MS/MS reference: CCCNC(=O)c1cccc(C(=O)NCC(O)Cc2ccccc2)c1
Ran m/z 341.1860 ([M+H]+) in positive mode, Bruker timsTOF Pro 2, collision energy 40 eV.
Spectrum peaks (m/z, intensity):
91.055 (12%) (C7H7+)
92.050 (9%) (C6H6N+)
103.018 (3%) (C7H3O+)
115.055 (7%) (C9H7+)
117.071 (26%) (C9H9+)
120.045 (20%) (C7H6NO+)
133.029 (11%) (C8H5O2+)
162.092 (21%) (C10H12NO+)
190.087 (100%) (C11H12NO2+)
CCS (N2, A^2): 192.0
